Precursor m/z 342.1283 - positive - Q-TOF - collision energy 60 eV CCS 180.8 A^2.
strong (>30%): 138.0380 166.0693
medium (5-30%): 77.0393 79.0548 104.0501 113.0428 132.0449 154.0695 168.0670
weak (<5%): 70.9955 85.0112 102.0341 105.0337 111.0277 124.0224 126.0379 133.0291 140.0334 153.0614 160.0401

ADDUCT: [M+H]+
DIAGNOSTIC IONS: 77.0393 = phenyl
FORMULA: C18H19N3O2S
RDBE: 11
SMILES: O=C(Cc1noc2ccccc12)NCCc1nc2c(s1)CCCC2
